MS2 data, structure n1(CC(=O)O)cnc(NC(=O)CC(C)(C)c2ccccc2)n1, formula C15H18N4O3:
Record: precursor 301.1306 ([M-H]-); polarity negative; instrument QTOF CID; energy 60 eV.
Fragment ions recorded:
66.010 / 14%; 97.051 / 100%; 144.056 / 8%; 201.100 / 11%; 201.113 / 15%
CCS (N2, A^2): 174.5
